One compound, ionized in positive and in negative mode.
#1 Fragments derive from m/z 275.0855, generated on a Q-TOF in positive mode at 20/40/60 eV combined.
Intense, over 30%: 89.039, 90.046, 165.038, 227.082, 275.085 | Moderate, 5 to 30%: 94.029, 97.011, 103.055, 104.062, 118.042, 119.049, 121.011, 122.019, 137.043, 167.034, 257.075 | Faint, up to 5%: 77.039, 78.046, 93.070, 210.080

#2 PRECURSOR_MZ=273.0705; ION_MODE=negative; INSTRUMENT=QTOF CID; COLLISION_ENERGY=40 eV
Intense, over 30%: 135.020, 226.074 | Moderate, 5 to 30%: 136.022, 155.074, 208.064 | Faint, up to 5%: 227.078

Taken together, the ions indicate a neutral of 274.0782 from 275.0855 as [M+H]+, 274.0778 from 273.0705 as [M-H]-.
{"formula": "C14H14N2O2S", "fragments": "from the [M-H]- precursor, 226.074 C13H10N2O2-, 208.064 C13H8N2O-, 135.020 C6H3N2O2-", "smiles": "CSCc1cccc(C(=O)Nc2ncccc2O)c1", "name": "N-(3-hydroxypyridin-2-yl)-3-[(methylsulfanyl)methyl]benzamide"}
